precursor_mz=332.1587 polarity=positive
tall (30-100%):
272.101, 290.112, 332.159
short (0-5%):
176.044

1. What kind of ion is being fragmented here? [M+H]+
2. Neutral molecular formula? C15H20F3N3O2
3. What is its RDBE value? 6
4. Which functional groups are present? ester, piperidine, pyrimidine, trifluoromethyl
5. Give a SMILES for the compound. CC(C)OC(=O)CC1CCCN(c2nccc(C(F)(F)F)n2)C1
6. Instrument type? Bruker timsTOF Pro 2
7. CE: 20 eV
8. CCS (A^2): 174.5
